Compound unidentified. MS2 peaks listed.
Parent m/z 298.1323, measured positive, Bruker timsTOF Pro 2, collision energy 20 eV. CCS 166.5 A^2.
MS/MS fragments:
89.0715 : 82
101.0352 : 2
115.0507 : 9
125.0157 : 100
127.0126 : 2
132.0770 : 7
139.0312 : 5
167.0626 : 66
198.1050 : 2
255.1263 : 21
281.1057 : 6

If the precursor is [M+H]+, then M = 298.1323 - 1.0073 = 297.1250 Da.
Mass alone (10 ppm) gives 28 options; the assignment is C14H20ClN3O2, error +2.1 ppm, RDBE 6.
Sub-formulas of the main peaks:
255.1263 C13H20ClN2O+, loss of isocyanic acid (CHNO)
167.0626 C10H12Cl+, loss of C4H9N3O2
125.0157 C7H6Cl+, loss of C7H15N3O2; chlorobenzyl
115.0507 C4H7N2O2+, loss of C10H14ClN
89.0715 C3H9N2O+, loss of C11H12ClNO
Proposed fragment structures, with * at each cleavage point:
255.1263 *NCC(=O)N(C)C(c1ccccc1Cl)C(C)C
167.0626 *C(c1ccccc1Cl)C(C)C
125.0157 *C(*)c1ccccc1Cl
115.0507 *C(=O)NCC(=O)N(*)C
Annotation: CC(C)C(c1ccccc1Cl)N(C)C(=O)CNC(N)=O, C14H20ClN3O2
